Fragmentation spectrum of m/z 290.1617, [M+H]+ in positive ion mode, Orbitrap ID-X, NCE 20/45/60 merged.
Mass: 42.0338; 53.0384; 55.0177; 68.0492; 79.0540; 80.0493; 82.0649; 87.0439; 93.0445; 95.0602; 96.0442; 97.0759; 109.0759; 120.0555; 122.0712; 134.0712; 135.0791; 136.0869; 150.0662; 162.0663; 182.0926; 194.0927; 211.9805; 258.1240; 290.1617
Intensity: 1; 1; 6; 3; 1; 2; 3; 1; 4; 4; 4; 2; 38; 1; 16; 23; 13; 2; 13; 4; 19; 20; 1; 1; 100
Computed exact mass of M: 289.1539
Which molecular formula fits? C14H19N5O2
Determine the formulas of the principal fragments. 194.0927 C9H12N3O2+, 182.0926 C8H12N3O2+, 150.0662 C7H8N3O+, 135.0791 C7H9N3+, 134.0712 C7H8N3+, 122.0712 C6H8N3+, 109.0759 C6H9N2+, 55.0177 C3H3O+
Rings/DBs: 8
Structure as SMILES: COC(=O)C1CCc2nnc(Cn3nc(C)cc3C)n2C1
